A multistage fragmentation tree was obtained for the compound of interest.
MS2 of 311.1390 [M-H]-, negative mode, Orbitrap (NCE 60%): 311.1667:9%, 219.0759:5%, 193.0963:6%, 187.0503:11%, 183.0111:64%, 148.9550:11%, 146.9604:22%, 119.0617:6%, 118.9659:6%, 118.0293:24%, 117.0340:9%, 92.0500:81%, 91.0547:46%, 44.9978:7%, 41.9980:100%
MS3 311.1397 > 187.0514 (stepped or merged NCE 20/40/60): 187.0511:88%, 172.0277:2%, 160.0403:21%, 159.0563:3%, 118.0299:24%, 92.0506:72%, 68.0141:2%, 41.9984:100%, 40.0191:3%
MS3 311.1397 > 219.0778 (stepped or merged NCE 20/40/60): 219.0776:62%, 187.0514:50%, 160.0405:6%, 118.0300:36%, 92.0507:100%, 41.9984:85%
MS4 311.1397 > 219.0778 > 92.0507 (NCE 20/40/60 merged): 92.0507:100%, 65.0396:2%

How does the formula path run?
C18H19N2O3- -(C8H12O)-> C10H7N2O2-
C18H19N2O3- -(C7H8)-> C11H11N2O3- -(C5H5NO3)-> C6H6N-
formula: C18H20N2O3
smiles: COCCNC(=O)c1cccc(NC(=O)Cc2ccccc2)c1
